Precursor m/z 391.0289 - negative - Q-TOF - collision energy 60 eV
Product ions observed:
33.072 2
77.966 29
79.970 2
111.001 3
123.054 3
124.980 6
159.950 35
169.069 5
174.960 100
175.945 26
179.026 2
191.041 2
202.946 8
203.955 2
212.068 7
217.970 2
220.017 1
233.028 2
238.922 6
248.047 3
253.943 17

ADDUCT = [M-H]-
FORMULA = C15H18Cl2N2O4S
SMILES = COc1ccc(S(=O)(=O)NC2CCC(=O)NC2C2CC2)c(Cl)c1Cl
NAME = 2,3-dichloro-N-(2-cyclopropyl-6-oxopiperidin-3-yl)-4-methoxybenzene-1-sulfonamide
